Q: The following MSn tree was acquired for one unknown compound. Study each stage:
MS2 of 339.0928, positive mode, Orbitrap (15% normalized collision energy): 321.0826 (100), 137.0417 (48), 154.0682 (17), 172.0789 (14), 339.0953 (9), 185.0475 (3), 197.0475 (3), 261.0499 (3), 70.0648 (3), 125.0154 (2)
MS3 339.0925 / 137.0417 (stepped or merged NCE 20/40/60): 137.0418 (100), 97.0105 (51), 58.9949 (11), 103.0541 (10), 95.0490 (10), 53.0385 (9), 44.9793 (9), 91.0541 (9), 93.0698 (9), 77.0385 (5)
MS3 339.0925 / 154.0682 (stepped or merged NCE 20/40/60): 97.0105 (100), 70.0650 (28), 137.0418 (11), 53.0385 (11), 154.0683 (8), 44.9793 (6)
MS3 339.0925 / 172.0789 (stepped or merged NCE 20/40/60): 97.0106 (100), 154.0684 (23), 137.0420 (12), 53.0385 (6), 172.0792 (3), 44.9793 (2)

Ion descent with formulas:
C16H20ClN2O2S+, minus C8H11ClN2O2 gives C8H9S+
C16H20ClN2O2S+, minus C8H8ClNO2 gives C8H12NS+
C16H20ClN2O2S+, minus C8H6ClNO gives C8H14NOS+
- State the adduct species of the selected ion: [M+H]+
- Neutral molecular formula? C16H19ClN2O2S
- Putative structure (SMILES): CC(O)(CNC(=O)NCc1ccc(Cl)cc1)Cc1ccsc1
